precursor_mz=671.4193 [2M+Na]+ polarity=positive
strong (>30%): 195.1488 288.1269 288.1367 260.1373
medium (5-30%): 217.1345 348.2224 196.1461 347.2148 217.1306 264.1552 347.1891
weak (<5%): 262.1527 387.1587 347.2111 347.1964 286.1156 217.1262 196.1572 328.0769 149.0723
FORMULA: C16H28N4O3
FRAGMENTS: 286.1156 C13H17N3NaO3+; 262.1527 C12H21N3NaO2+; 260.1373 C12H19N3NaO2+; 217.1306 C11H18N2NaO+; 196.1461 C10H18N3O+; 195.1488 C11H19N2O+
SMILES: CCCNC(=O)NC(=O)CN1CCN(C(=O)C2CCCC2)CC1
NAME: 1-[2-(4-cyclopentanecarbonylpiperazin-1-yl)acetyl]-3-propylurea
INSTRUMENT: Bruker timsTOF Pro 2
COLLISION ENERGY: 60 eV
CCS: 254.0
